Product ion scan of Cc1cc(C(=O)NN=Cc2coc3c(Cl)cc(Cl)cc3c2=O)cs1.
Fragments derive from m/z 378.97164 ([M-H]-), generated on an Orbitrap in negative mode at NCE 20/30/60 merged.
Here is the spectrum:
41.99795	72	CNO-
61.98769	55
65.99770	42
67.02938	55
97.01097	206	C5H5S-
122.00612	63	C6H4NS-
141.00089	282
164.01588	42
185.95036	74
191.02763	999
209.95047	35	C9H2Cl2NO-
226.97718	281	C9H5Cl2N2O-
237.94602	104	C10H2Cl2NO2-
254.97285	167	C10H5Cl2N2O2-
350.97688	329	C15H9Cl2N2O2S-
378.97250	185
